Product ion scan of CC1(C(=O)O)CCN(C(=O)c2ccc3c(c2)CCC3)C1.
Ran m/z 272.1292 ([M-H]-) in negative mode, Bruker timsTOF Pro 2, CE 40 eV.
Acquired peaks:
mass | 117.0718 | 140.0490 | 142.0668 | 160.0771 | 197.0944 | 228.1393
intensity | 17 | 2 | 9 | 100 | 2 | 55
